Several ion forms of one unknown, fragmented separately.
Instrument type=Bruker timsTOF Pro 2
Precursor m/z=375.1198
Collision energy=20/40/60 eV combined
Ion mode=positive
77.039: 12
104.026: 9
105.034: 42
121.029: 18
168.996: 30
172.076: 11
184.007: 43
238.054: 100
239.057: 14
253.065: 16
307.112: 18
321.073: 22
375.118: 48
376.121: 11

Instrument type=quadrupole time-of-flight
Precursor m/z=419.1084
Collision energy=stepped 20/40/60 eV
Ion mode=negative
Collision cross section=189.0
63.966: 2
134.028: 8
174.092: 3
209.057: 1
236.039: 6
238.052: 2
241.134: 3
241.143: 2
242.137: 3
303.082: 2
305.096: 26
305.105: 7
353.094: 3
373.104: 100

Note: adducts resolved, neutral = 374.1125 from 375.1198 as [M+H]+; 374.1102 from 419.1084 as [M+HCOO]-.
Question: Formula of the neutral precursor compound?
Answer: C16H20F2N2O4S
Question: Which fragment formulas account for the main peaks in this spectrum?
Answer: from the [M+H]+ precursor, 321.073 C12H15F2N2O4S+; 253.065 C11H13N2O3S+; 105.034 C7H5O+; 77.039 C6H5+
Question: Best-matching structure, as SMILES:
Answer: O=C(c1cccc(S(=O)(=O)NCC2CC2)c1)N1CCC(OC(F)F)C1
